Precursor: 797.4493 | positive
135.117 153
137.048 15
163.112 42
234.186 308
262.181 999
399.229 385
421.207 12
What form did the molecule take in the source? [2M+H]+
What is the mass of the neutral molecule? 398.2206
Molecular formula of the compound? C23H30N2O4
Fragmentation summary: 399.229 C23H31N2O4+; 262.181 C16H24NO2+; 234.186 C15H24NO+
What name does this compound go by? 2-[(adamantan-1-yl)formamido]-N-(1,3-dioxaindan-5-yl)-3-methylbutanamide
Proposed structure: CC(C)C(NC(=O)C12CC3CC(CC(C3)C1)C2)C(=O)Nc1ccc2c(c1)OCO2
Instrument: Bruker timsTOF Pro 2
CE: 20/40/60 eV combined
CCS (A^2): 284.9
